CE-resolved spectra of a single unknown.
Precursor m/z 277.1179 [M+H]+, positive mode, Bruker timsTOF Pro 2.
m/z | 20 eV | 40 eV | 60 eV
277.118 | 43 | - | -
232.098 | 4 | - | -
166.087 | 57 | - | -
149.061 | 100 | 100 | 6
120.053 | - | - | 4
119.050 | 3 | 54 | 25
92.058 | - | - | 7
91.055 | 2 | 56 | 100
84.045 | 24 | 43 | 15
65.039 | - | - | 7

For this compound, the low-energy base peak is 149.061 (C9H9O2+) and the high-energy base peak is 91.055 (C7H7+).
1. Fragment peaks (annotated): 166.087 C9H12NO2+; 149.061 C9H9O2+; 119.050 C8H7O+; 91.055 C7H7+; 84.045 C4H6NO+
2. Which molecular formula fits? C14H16N2O4
3. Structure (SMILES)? O=C1CCC(C(=O)NCCc2ccc3c(c2)OCO3)N1
